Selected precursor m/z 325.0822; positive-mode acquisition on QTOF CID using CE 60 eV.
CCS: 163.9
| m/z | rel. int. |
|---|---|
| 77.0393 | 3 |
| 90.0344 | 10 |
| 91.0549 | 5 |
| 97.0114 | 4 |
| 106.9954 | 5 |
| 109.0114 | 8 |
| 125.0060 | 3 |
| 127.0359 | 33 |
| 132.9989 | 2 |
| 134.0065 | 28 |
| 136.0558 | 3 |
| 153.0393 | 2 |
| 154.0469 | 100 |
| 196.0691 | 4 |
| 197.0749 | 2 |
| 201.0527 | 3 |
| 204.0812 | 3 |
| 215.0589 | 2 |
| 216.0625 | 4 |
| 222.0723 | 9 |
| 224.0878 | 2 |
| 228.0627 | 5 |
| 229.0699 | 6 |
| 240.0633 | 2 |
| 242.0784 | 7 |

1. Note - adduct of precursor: [M+H]+
2. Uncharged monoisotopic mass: 324.0744
3. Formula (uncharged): C15H14F2N2O2S
4. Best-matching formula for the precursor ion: C15H15F2N2O2S+
5. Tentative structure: NS(=O)(=O)c1ccccc1CN1CCc2c(F)cc(F)cc21
